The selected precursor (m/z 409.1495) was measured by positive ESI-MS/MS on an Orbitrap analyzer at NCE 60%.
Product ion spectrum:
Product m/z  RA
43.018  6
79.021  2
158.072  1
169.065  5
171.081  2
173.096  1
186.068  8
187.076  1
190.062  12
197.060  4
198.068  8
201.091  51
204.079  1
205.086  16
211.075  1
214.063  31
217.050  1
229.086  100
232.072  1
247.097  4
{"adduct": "[M+H]+", "formula": "C20H24O9", "fragments": "229.086 C14H13O3+, 214.063 C13H10O3+, 205.086 C12H13O3+, 201.091 C13H13O2+, 198.068 C13H10O2+, 186.068 C12H10O2+, 169.065 C12H9O+, 43.018 C2H3O+", "rdbe": "9", "np_class": "Polyketides / Naphthalenes", "name": "Tinnevellin glucoside", "smiles": "c12cc(OC3OC(CO)C(O)C(O)C3O)cc(OC)c1c(O)c(C(C)=O)c(C)c2", "reported_from": "Senna alexandrina"}
